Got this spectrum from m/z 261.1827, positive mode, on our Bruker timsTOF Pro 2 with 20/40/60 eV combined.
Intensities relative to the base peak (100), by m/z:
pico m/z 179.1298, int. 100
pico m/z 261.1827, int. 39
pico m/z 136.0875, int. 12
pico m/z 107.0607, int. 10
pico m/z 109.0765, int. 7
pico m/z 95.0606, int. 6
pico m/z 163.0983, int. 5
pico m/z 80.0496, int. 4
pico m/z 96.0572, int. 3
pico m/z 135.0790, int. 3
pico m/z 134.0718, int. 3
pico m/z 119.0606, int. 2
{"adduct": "[M+H]+", "formula": "C13H20N6", "groups": "aniline nitrogen, pyrazole, pyrimidine", "smiles": "Cc1cnn(CCNc2nc(C)cc(N(C)C)n2)c1"}
